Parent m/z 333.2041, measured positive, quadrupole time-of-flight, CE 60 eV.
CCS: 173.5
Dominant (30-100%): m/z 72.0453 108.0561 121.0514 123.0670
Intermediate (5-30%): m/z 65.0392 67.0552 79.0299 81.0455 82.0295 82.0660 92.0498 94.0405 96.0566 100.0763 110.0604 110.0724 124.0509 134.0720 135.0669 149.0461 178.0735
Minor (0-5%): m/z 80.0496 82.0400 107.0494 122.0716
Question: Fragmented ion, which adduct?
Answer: [M+H]+
Question: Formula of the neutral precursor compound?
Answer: C16H24N6O2
Question: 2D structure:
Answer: CCN(CC)C(=O)N1CCC(c2nc(-c3nccn3C)no2)CC1
